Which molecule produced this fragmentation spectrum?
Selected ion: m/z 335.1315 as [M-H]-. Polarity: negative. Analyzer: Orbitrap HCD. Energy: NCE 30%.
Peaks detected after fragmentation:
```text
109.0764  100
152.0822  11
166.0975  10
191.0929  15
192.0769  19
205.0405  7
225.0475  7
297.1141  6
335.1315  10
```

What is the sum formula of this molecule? C16H18F2N4O2
What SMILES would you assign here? CCc1nc(N)n(CC(=O)NCc2ccc(F)cc2F)c(=O)c1C
